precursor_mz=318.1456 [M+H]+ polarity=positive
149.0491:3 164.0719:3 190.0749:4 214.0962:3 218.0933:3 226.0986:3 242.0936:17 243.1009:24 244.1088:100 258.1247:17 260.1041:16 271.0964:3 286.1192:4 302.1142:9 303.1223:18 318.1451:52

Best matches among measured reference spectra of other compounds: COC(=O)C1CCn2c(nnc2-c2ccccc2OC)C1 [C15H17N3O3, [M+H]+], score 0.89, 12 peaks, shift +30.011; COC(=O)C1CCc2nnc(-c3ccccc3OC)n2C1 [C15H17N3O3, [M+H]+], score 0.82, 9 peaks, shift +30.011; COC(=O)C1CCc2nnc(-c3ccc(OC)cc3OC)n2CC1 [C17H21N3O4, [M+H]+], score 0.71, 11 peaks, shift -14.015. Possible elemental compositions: C16H19N3O4 (+2.4 ppm), C14H24NO5P (-2.8 ppm), C11H25FNO6P (-6.4 ppm), C16H22ClF2NO (+8.0 ppm); 41 CHNOPSFCl formulas within 10 ppm. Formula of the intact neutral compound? C16H19N3O4. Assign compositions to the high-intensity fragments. 303.1223 C15H17N3O4+, 260.1041 C13H14N3O3+, 258.1247 C14H16N3O2+, 244.1088 C13H14N3O2+, 242.0936 C13H12N3O2+. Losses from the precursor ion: CH3 (a methyl radical) to 303.1223. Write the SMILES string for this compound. COC(=O)C1CCn2c(nnc2-c2ccc(OC)cc2OC)C1. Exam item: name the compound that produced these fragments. methyl 3-(2,4-dimethoxyphenyl)-5H,6H,7H,8H-[1,2,4]triazolo[4,3-a]pyridine-7-carboxylate. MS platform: Bruker timsTOF Pro 2. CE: 40 eV. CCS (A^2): 173.7.
